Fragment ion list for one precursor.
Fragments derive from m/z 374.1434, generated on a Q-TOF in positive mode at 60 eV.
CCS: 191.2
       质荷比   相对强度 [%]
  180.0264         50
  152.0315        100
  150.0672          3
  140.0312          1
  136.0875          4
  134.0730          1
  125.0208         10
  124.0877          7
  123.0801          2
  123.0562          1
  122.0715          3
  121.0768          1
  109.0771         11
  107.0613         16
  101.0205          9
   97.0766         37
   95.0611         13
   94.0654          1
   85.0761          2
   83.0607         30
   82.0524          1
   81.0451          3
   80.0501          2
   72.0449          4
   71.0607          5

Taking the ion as [M+H]+, the neutral mass is 374.1434 - 1.0073 = 373.1361 Da.
Tolerance 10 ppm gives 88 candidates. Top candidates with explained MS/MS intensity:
C15H18F3N5O3 -0.1 ppm, 100%
C13H23N7O2S2 +1.8 ppm, 100%
C18H17F2N5O2 +2.9 ppm, 100%
C12H19N7O7 +4.1 ppm, 100%
C12H19N7O7 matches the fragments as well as C18H17F2N5O2; still, the formula is C18H17F2N5O2 (+2.9 ppm, RDBE 12).
Fragment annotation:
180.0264 C9H4F2NO+, loss of C9H14N4O
152.0315 C8H4F2N+, loss of C10H14N4O2
97.0766 C5H9N2+, loss of C13H9F2N3O2
83.0607 C4H7N2+, loss of C14H11F2N3O2
71.0607 C3H7N2+, loss of C15H11F2N3O2
The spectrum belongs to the C18H17F2N5O2 compound Cn1ccnc1C1CNCCN1C(=O)c1cc(-c2cc(F)ccc2F)no1.
